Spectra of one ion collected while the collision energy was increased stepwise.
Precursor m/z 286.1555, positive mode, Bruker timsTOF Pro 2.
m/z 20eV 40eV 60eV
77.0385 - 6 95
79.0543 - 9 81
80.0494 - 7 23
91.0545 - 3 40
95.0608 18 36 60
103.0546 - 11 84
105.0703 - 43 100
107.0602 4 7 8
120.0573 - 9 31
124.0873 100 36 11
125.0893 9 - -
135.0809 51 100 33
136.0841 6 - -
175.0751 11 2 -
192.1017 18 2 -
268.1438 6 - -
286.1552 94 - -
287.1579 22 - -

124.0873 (C6H10N3+) rules the low-energy spectrum, and 105.0703 (C8H9+) rules the high-energy one.
So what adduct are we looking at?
[M+H]+
Key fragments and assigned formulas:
192.1017 C11H14NO2+, 175.0751 C11H11O2+, 135.0809 C9H11O+, 124.0873 C6H10N3+, 120.0573 C6H6N3+, 105.0703 C8H9+, 103.0546 C8H7+, 95.0608 C5H7N2+
What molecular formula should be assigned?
C16H19N3O2
Annotation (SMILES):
COc1cccc(C(C)C(=O)N2CCc3[nH]ncc3C2)c1
